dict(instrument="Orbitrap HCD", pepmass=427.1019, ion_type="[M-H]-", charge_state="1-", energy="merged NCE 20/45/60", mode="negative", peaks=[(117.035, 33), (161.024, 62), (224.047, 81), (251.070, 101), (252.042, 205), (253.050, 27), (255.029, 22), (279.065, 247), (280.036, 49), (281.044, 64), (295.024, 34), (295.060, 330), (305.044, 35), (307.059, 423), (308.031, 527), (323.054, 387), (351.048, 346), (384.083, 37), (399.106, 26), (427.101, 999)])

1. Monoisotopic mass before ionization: 428.1107
2. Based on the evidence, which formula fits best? C22H20O9
3. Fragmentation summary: 351.048 C19H11O7-, 323.054 C18H11O6-, 308.031 C17H8O6-, 307.059 C18H11O5-, 295.060 C17H11O5-
4. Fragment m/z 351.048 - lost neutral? C3H8O2
5. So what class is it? Organoheterocyclic compounds > Benzopyrans > 1-benzopyrans
6. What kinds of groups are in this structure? phenol; alcohol; benzene ring
7. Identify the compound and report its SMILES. CC(C)(O)CC(O)c1ccc(O)c2c(=O)c3c(O)c4c(cc3oc12)OC1OC=CC41O
